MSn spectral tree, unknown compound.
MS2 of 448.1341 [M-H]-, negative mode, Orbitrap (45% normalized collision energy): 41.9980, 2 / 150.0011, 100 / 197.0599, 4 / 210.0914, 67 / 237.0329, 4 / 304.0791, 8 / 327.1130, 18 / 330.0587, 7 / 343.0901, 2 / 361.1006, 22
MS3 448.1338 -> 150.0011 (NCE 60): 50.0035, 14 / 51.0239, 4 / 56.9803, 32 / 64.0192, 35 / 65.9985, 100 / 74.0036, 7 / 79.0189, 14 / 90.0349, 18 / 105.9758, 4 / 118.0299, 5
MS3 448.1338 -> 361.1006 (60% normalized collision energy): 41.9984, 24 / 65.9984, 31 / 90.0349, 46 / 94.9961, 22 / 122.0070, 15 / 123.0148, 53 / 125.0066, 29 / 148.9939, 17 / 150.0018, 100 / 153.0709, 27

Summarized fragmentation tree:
C24H22N3O4S- -(C17H18N2O3)-> C7H4NOS-
C24H22N3O4S- -(C3H5NO2)-> C21H17N2O2S-
Q: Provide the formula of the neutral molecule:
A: C24H23N3O4S
Q: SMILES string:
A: CNC(=O)c1c(NC(=O)c2ccc(-c3ccccc3)cc2)sc2c1CCN(C(=O)OC)C2
